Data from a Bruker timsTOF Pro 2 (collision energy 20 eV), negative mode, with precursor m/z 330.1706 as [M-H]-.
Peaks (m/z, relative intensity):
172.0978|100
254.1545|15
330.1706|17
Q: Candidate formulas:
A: C14H26ClN5O2 (+1.1 ppm), C19H25NO4 (-1.5 ppm), C13H26N5O3P (+1.7 ppm), C12H22FN7O3 (+3.2 ppm), C17H24F3NO2 (+5.9 ppm); 28 CHNOPSFCl formulas within 10 ppm
Q: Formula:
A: C19H25NO4
Q: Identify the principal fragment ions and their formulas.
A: 254.1545 C17H20NO-, 172.0978 C8H14NO3-
Q: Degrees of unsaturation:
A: 8
Q: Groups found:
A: carboxylic acid, amide, methoxy, benzene ring, piperidine
Q: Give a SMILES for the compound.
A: COCC1(C(=O)O)CCCN(C(=O)Cc2ccc3c(c2)CCC3)C1
